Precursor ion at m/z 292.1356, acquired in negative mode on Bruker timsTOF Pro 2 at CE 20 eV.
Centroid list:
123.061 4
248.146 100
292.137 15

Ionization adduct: [M-H]-
Empirical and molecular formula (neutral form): C16H20FNO3
Give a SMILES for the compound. CCc1ccc(F)cc1C(=O)N1CCCCC1CC(=O)O
